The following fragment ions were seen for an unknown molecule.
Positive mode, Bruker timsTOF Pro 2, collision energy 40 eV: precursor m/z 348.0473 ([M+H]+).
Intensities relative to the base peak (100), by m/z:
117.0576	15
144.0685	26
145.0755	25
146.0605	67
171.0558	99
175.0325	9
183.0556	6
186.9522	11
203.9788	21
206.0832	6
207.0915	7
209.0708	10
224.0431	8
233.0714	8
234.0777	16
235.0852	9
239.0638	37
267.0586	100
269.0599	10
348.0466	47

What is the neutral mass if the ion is [M+H]+? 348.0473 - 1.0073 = 347.0400 Da.
Even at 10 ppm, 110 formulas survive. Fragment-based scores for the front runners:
C15H13N3O3S2 +0.5 ppm, 100%
C11H9F3N5O3P +1.5 ppm, 98%
C15H11ClFN5S -2.2 ppm, 100%
C12H14FN3O4S2 -2.7 ppm, 100%
Result: C15H13N3O3S2 (+0.5 ppm, RDBE 11). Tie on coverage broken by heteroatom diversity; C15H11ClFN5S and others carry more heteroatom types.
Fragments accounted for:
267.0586 C15H11N2OS+, loss of H3NO2S
239.0638 C14H11N2S+, loss of CH3NO3S
203.9788 C6H6NO3S2+, loss of C9H8N2
186.9522 C6H3O3S2+, loss of C9H11N3
171.0558 C10H7N2O+, loss of C5H7NO2S2
145.0755 C9H9N2+, loss of C6H5NO3S2
144.0685 C9H8N2+, loss of C6H6NO3S2
Each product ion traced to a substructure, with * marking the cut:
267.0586 *c1cc(C)c(C(=O)Nc2ccc3ncccc3c2)s1
203.9788 *C(=O)c1sc(S(N)(=O)=O)cc1C
186.9522 *C(=O)c1sc(S(*)(=O)=O)cc1C
171.0558 *C(=O)Nc1ccc2ncccc2c1
Taken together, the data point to Cc1cc(S(N)(=O)=O)sc1C(=O)Nc1ccc2ncccc2c1 (C15H13N3O3S2).
